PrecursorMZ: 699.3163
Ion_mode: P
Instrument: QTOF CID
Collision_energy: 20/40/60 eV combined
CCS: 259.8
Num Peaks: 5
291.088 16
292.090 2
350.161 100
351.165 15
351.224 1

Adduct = [2M+H]+
Formula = C19H19N5O2
Fragments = 350.161 C19H20N5O2+; 291.088 C16H11N4O2+
Smiles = CCN(C)C(=O)c1cccc(C(=O)Nc2cccc(-n3cnnc3)c2)c1
